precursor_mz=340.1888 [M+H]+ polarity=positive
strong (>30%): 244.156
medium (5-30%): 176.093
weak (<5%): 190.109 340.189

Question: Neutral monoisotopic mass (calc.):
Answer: 339.1808
Question: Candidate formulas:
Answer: C15H30ClNO5 (+0.8 ppm), C16H34ClNS2 (-1.8 ppm), C17H21N7O (+2.3 ppm), C15H26N5O2P (-2.6 ppm), C16H31ClFNOS (+4.8 ppm); 17 CHNOPSFCl formulas within 5 ppm
Question: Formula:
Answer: C17H21N7O
Question: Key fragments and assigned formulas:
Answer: 244.156 C13H18N5+; 176.093 C8H10N5+
Question: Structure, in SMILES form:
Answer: Cc1nc(N2CCC(Cn3cnccc3=O)CC2)c2cnn(C)c2n1
Question: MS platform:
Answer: Orbitrap ID-X
Question: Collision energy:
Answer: NCE 30%
